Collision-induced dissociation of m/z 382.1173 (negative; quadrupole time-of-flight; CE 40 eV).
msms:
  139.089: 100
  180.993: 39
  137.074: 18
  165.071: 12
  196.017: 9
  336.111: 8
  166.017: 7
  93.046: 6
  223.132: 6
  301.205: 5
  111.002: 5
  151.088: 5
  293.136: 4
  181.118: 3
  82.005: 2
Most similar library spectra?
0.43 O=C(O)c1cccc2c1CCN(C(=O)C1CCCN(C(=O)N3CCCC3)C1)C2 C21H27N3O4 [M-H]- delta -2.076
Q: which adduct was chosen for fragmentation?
[M+HCOO]-
Neutral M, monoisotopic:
337.1193
Possible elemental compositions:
C16H20ClN3O3 (-0.7 ppm), C10H20F4N3O3P (+3.7 ppm), C16H23Cl2F2N (+4.6 ppm), C11H22F3NO5S (+6.0 ppm), C12H15F4N5O2 (+8.6 ppm); 57 CHNOPSFCl formulas within 10 ppm
Molecular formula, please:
C16H20ClN3O3
Annotation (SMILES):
COc1ccc(Cl)cc1CNC(=O)N1CCCC2C(=O)NCC21
